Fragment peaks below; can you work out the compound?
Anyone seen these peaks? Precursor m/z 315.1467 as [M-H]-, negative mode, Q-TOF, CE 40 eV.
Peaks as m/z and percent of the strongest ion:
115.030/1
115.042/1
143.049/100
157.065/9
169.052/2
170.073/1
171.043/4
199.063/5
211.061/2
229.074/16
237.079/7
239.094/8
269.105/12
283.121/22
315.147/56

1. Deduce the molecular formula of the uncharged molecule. C16H20N4O3
2. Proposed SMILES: COCC1CC(OC)CN1C(=O)c1ccc(-c2ncn[nH]2)cc1
